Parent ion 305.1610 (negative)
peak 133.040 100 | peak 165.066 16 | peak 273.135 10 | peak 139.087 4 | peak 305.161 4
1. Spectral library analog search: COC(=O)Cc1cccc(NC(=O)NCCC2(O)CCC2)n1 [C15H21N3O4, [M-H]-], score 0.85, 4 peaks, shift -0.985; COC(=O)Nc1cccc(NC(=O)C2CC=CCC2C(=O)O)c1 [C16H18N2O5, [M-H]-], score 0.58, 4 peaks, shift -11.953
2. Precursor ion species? [M-H]-
3. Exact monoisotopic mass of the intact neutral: 306.1692
4. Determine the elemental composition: C15H22N4O3
5. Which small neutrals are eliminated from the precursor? CH4O (methanol) to 273.135
6. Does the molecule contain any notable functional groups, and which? methoxy, secondary amine, urea, carbamate, benzene ring
7. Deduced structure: CNC1(CNC(=O)Nc2cccc(NC(=O)OC)c2)CCC1
8. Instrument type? Orbitrap ID-X
9. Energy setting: NCE 15%
